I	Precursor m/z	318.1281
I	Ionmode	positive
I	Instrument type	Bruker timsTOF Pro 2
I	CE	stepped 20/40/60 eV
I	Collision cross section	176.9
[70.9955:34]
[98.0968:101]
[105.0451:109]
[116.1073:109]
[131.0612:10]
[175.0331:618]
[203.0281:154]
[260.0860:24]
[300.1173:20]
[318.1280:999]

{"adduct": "[M+H]+", "formula": "C16H19N3O2S", "fragments": "203.0281 C10H7N2OS+, 175.0331 C9H7N2S+, 116.1073 C6H14NO+, 98.0968 C6H12N+", "groups": "amide, pyridine, morpholine, thiazole", "smiles": "O=C(Cc1csc(-c2ccccn2)n1)N1CC(C)OC(C)C1"}
